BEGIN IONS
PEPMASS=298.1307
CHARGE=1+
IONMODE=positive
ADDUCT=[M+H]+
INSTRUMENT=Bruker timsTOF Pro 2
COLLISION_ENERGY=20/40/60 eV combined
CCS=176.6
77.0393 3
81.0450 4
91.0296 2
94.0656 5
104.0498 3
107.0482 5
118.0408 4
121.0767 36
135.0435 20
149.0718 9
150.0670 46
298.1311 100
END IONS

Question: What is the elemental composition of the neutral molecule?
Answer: C15H15N5O2
Question: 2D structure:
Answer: n1oc(C2CCn3cncc3C2)nc1-c1ccc(OC)nc1
